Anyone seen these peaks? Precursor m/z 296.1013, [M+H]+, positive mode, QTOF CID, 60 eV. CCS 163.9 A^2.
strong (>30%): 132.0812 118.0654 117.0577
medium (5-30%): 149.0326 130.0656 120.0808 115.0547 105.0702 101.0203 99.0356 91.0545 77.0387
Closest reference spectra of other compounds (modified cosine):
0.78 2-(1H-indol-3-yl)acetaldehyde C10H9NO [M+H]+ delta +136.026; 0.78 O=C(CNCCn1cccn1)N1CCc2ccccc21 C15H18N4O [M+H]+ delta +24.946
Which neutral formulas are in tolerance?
C14H12F3N3O (+2.6 ppm), C16H13N3O3 (-5.7 ppm), C13H14FN3O4 (-9.5 ppm); 36 CHNOPSFCl formulas within 10 ppm
Which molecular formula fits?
C14H12F3N3O
Functional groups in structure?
amide; benzene ring; pyrazole; trifluoromethyl
What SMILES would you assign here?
O=C(Cn1ccc(C(F)(F)F)n1)N1CCc2ccccc21
